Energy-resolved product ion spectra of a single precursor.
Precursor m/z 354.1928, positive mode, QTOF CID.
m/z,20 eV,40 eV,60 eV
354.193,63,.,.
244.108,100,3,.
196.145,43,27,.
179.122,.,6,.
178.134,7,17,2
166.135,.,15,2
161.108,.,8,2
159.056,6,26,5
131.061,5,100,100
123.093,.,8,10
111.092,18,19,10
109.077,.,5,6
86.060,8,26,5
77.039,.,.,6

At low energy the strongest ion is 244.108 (C13H14N3O2+), but at high energy 131.061 (C8H7N2+) outgrows it.
Q: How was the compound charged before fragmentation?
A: [M+H]+
Q: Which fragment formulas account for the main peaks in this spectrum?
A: 244.108 C13H14N3O2+; 196.145 C10H18N3O+; 178.134 C10H16N3+; 166.135 C9H16N3+; 159.056 C9H7N2O+; 131.061 C8H7N2+; 111.092 C6H11N2+; 86.060 C4H8NO+
Q: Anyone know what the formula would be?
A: C19H23N5O2
Q: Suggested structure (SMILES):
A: Cc1nn(C)c(C)c1C1OCCC1NC(=O)Cc1ccc2[nH]ncc2c1
